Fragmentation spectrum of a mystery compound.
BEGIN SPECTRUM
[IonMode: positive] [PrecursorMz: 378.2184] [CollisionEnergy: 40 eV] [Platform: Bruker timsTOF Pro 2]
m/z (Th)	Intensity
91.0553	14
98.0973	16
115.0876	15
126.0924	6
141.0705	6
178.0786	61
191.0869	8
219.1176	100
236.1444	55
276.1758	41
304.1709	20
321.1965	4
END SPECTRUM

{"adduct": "[M+H]+", "formula": "C23H27N3O2", "smiles": "CNC(=O)NC(C)(C)C(=O)NCC1CC2c3ccccc3C1c1ccccc12"}
